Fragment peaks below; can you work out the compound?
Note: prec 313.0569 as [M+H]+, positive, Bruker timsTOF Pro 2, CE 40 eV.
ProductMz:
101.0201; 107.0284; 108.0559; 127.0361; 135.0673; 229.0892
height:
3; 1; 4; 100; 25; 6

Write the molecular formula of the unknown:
C12H10F2N4O2S
Translate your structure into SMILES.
C(c1ccc(F)cc1F)S(=O)(=O)Nc1[nH]nc(C)c1C#N
